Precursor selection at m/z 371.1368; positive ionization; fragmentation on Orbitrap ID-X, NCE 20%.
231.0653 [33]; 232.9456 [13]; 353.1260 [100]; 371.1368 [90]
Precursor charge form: [M+Na]+. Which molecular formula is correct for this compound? C21H20N2O3. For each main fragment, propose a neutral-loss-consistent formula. 353.1260 C21H18N2NaO2+; 231.0653 C14H10NNaO+. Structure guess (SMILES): CC(=NNC(=O)C(O)(c1ccccc1)c1ccccc1)c1ccc(C)o1.
